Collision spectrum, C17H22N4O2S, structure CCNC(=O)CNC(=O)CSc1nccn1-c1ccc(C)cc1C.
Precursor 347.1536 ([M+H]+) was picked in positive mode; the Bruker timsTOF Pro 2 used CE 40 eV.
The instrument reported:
strong (>30%): 144.081 158.097 217.080 245.075
medium (5-30%): 131.086 143.075 145.089 184.100 203.064 205.079 247.074
weak (<5%): 171.092 183.092 202.057 219.078
Collision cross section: 183.2
